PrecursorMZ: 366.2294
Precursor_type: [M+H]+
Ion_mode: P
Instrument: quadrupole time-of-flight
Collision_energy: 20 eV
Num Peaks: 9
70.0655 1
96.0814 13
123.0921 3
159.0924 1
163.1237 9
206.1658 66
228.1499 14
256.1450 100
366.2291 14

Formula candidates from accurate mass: C21H27N5O (+1.5 ppm), C17H32FNO6 (+2.1 ppm), C13H31N7O3S (+3.3 ppm), C20H32ClN3O (-3.5 ppm), C19H37Cl2NO (-8.5 ppm); 24 CHNOPSFCl formulas within 10 ppm. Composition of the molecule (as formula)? C21H27N5O. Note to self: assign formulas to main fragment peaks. 256.1450 C15H18N3O+, 228.1499 C14H18N3+, 206.1658 C12H20N3+, 163.1237 C10H15N2+, 96.0814 C6H10N+. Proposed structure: Cc1ccccc1-c1noc(C(C)N2CCCC2c2c(C)nn(C)c2C)n1.
